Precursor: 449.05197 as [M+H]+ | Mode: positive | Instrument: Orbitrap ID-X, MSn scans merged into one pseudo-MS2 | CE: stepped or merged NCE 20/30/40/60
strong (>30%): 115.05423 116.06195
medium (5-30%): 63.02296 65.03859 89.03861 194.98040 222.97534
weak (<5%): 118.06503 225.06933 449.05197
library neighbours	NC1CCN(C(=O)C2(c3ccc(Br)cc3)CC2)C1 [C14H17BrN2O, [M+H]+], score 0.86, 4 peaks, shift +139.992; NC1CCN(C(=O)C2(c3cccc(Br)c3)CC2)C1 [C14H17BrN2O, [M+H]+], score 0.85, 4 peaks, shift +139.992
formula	C20H21BrN2O3S
precursor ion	C20H22BrN2O3S+
fragments	222.97534 C10H8BrO+; 194.98040 C9H8Br+; 116.06195 C9H8+; 115.05423 C9H7+; 89.03861 C7H5+
groups	amide, aniline nitrogen, sulfonamide, benzene ring, aryl bromide
smiles	O=C(N1CCN(S(C)(=O)=O)c2ccccc2C1)C1(c2cccc(Br)c2)CC1
